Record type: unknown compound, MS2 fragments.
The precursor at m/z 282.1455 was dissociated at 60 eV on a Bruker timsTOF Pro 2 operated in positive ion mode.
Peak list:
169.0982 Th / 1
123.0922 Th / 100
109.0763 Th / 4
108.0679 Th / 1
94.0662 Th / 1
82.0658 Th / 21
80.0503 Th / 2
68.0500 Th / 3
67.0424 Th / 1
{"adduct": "[M+H]+", "precursor_ion": "C13H20N3O4+", "fragments": "123.0922 C7H11N2+; 109.0763 C6H9N2+; 82.0658 C5H8N+", "formula": "C13H19N3O4", "smiles": "n1(C)nc(C)c(CC(=O)N2CCOCC2C(=O)O)c1C"}
